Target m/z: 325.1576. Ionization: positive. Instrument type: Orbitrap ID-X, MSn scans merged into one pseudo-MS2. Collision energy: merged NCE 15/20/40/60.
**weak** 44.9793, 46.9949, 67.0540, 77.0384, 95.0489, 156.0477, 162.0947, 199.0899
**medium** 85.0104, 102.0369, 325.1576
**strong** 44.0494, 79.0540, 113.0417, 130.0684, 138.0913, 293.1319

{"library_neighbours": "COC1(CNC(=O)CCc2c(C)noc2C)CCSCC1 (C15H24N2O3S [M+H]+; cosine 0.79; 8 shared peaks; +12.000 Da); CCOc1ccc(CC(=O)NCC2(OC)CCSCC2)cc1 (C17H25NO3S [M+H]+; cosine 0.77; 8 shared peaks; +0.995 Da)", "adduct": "[M+H]+", "candidate_formulas": "C14H26F2N2S2 (-0.7 ppm), C16H24N2O3S (-1.4 ppm), C9H24N8OS2 (-3.5 ppm); 20 CHNOPSFCl formulas within 5 ppm", "formula": "C16H24N2O3S", "fragments": "293.1319 C15H21N2O2S+; 138.0913 C8H12NO+; 130.0684 C6H12NS+; 113.0417 C6H9S+; 102.0369 C4H8NS+; 85.0104 C4H5S+; 79.0540 C6H7+; 44.0494 C2H6N+", "neutral_losses": "CH4O (methanol) to 293.1319", "smiles": "COC1(CNC(=O)NCCOc2ccccc2)CCSCC1"}
